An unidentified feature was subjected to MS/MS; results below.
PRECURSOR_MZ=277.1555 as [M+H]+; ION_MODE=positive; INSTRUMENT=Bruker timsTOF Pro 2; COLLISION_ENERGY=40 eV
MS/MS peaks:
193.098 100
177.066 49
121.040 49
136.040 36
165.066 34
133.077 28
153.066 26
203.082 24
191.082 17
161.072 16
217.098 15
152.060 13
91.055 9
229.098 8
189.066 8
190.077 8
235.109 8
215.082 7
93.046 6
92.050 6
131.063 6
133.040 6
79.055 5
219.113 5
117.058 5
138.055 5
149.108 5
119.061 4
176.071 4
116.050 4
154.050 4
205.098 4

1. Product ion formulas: 193.098 C10H13N2O2+, 177.066 C9H9N2O2+, 121.040 C6H5N2O+
2. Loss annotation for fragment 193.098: C5H8O
3. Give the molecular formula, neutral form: C15H20N2O3
4. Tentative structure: O1C(C)CN(c2ccc(C(=O)OC)cn2)CC1C1CC1
5. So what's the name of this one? methyl 6-(2-cyclopropyl-6-methylmorpholin-4-yl)pyridine-3-carboxylate
